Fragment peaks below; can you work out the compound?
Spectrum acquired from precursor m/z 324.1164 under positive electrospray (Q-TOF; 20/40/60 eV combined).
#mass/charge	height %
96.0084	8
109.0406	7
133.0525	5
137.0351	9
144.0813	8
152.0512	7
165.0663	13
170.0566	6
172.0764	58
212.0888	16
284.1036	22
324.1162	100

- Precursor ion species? [M+H]+
- Formula: C15H15F2N3O3
- Best-matching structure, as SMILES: O=C(NC1CCN(c2ccccc2OC(F)F)C1)c1ccon1
